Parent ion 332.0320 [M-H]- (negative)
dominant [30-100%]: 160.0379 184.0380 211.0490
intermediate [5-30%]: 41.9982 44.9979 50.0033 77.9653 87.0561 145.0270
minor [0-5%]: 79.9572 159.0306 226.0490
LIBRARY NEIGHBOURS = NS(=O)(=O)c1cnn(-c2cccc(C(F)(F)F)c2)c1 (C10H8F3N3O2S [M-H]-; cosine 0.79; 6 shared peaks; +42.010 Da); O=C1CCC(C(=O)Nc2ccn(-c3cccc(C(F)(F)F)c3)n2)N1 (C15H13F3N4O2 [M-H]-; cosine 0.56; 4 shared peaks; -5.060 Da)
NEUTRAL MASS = 333.0395
CANDIDATE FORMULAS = C11H12ClF4NO4 (+0.5 ppm), C12H10F3N3O3S (-0.7 ppm), C15H9F2N3O2S (+2.8 ppm), C8H17FN3O4PS2 (+3.2 ppm); 45 CHNOPSFCl formulas within 5 ppm
FORMULA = C12H10F3N3O3S
FRAGMENTS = 211.0490 C10H6F3N2-, 145.0270 C7H4F3-, 79.9572 O3S-, 77.9653 NO2S-, 50.0033 C3N-, 41.9982 CNO-
DIAGNOSTIC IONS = 41.9982 = cyanate
SMILES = CC(=O)NS(=O)(=O)c1cnn(-c2cccc(C(F)(F)F)c2)c1
INSTRUMENT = Orbitrap ID-X
COLLISION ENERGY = NCE 60%
